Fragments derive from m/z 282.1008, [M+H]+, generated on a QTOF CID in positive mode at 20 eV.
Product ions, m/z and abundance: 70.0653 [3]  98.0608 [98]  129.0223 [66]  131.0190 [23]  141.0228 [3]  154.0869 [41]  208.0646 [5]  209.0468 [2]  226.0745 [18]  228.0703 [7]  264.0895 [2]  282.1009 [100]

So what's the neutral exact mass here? 281.0931
Elemental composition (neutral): C13H16ClN3O2
Precursor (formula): C13H17ClN3O2+
Major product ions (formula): 154.0869 C8H12NO2+; 129.0223 C5H6ClN2+; 98.0608 C5H8NO+
What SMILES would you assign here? CCC(=O)N1CCC(C(=O)Nc2cc(Cl)ccn2)C1
